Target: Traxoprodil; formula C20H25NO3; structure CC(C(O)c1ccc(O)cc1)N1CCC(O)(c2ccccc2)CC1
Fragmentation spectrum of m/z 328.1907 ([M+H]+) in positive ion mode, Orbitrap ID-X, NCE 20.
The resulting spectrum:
large:
310.1811
medium:
160.1120; 328.1914
small:
56.0493; 292.1709
